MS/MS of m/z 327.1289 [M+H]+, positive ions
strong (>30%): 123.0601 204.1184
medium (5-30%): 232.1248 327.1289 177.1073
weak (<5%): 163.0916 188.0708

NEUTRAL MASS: 326.1213
CANDIDATE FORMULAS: C14H19FN4O2S (+1.1 ppm), C9H14F4N8O (-3.2 ppm), C13H24ClFN2O2S (-4.5 ppm); 24 CHNOPSFCl formulas within 5 ppm
FORMULA: C14H19FN4O2S
FRAGMENTS: 232.1248 C13H15FN3+; 123.0601 C8H8F+
GROUPS: sulfonamide, benzene ring, aryl fluoride
SMILES: c1(C(C)(C)NS(C)(=O)=O)cn(Cc2ccc(F)cc2C)nn1
INSTRUMENT: Orbitrap ID-X
COLLISION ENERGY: 15% (normalized)
